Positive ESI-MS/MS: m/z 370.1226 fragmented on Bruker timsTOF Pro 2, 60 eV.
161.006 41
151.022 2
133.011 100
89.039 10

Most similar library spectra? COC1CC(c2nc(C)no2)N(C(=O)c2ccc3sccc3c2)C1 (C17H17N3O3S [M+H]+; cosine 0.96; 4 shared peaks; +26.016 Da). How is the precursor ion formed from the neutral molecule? [M+H]+. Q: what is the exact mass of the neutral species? 369.1147. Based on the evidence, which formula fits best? C19H19N3O3S. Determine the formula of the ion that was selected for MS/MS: C19H20N3O3S+. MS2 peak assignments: 161.006 C9H5OS+; 133.011 C8H5S+. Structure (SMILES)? CC1OCCN(C(=O)c2ccc3sccc3c2)C1c1nc(C2CC2)no1.
